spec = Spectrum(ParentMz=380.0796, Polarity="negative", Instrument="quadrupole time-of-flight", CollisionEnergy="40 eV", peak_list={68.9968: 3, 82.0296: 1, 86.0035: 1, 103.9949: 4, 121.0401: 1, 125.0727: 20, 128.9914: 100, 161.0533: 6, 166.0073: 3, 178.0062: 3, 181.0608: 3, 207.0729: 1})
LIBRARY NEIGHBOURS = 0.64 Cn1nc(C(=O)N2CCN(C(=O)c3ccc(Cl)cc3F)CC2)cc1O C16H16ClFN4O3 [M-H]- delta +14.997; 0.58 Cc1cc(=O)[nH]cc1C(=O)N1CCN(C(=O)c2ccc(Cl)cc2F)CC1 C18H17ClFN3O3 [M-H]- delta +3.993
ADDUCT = [M-H]-
CANDIDATE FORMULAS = C15H16ClF4N3O2 (+0.4 ppm), C13H16ClN9OS (-4.8 ppm), C12H14F3N5O6 (-7.2 ppm); 146 CHNOPSFCl formulas within 10 ppm
FORMULA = C15H16ClF4N3O2
RDBE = 7
GROUPS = amide, tertiary amine, benzene ring, piperazine, trifluoromethyl, aryl fluoride, aryl chloride
SMILES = O=C(CN1CCN(C(=O)c2cc(Cl)ccc2F)CC1)NCC(F)(F)F
